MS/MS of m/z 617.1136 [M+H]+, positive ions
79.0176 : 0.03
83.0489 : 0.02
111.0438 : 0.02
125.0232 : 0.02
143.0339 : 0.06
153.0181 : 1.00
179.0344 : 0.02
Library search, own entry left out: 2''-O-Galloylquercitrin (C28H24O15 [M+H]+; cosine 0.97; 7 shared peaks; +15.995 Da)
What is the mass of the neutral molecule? 616.1064
Top-ranked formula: C28H24O16
Formula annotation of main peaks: 153.0181 C7H5O4+; 143.0339 C6H7O4+
Which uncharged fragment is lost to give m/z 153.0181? C21H20O12
Proper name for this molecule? Gallomyricitrin
Can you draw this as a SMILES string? CC1OC(Oc2c(-c3cc(O)c(O)c(O)c3)oc3cc(O)cc(O)c3c2=O)C(OC(=O)c2cc(O)c(O)c(O)c2)C(O)C1O
Instrument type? Orbitrap ID-X
Collision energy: NCE 60%
